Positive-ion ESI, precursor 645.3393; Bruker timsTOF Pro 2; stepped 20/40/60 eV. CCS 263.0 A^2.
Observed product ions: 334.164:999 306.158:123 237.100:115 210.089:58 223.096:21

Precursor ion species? [2M+Na]+
Candidate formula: C17H21N5O
Count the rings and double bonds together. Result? 10
Elucidated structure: O=C(NC1(c2nnn(CC3CC3)n2)CCCC1)c1ccccc1
